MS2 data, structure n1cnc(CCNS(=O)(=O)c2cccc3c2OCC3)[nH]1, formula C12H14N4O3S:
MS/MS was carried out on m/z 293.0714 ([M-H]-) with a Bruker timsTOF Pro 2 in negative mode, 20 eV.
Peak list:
above 30% of base peak: 173.0135 [C4H5N4O2S-] 198.0232 [C8H8NO3S-] 293.0720 [C12H13N4O3S-]. below 5%: 82.0414 [C3H4N3-] 109.0520 [C4H5N4-] 180.0122 [C8H6NO2S-].
